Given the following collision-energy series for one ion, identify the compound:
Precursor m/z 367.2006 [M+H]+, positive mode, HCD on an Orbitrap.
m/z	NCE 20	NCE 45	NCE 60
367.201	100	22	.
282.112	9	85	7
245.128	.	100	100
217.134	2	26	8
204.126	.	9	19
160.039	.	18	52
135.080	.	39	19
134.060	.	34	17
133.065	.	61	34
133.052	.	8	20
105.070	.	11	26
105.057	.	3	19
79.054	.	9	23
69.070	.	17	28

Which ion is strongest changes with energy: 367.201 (C22H27N2O3+) at the low end, 245.128 (C14H17N2O2+) at the high end.
1. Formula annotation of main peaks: 282.112 C17H16NO3+, 245.128 C14H17N2O2+, 217.134 C13H17N2O+, 204.126 C12H16N2O+, 160.039 C9H6NO2+, 135.080 C9H11O+, 134.060 C8H8NO+, 133.065 C9H9O+
2. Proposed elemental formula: C22H26N2O3
3. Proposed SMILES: c1(NC(=O)COc2cccc(CC)c2)cccc(C(=O)N2CCCCC2)c1
